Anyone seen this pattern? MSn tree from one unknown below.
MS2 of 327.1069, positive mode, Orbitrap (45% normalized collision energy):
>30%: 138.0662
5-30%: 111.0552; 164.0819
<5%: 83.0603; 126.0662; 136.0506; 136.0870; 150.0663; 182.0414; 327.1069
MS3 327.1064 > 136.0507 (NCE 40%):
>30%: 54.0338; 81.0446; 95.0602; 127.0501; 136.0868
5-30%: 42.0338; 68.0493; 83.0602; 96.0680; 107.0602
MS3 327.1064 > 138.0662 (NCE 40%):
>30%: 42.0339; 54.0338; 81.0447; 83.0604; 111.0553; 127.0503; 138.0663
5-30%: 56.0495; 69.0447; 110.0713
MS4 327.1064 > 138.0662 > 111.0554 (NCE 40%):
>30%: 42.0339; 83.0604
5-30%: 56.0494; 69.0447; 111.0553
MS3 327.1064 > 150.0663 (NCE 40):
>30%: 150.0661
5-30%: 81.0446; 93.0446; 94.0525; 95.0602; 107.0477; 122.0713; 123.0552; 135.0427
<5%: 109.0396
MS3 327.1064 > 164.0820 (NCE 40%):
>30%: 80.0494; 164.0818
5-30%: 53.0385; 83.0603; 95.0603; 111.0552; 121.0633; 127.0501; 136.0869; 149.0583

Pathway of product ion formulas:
C14H14F3N4O2+ -(C8H8F3NO)-> C6H6N3O+
C14H14F3N4O2+ -(C8H6F3NO)-> C6H8N3O+ -(CHN)-> C5H7N2O+
C14H14F3N4O2+ -(C7H6F3NO)-> C7H8N3O+
C14H14F3N4O2+ -(C6H4F3NO)-> C8H10N3O+
Adduct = [M+H]+
Formula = C14H13F3N4O2
Smiles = Cn1ccnc(N2CC(Oc3ccnc(C(F)(F)F)c3)C2)c1=O
